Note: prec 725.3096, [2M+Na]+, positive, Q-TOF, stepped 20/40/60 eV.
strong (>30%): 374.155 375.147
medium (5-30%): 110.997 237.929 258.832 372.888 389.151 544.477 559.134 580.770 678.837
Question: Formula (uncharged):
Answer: C17H25N3O3S
Question: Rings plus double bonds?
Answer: 7
Question: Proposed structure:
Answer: S(=O)(=O)(c1ccc(N2CCCC2=O)cc1)N1CCCC(CNC)C1
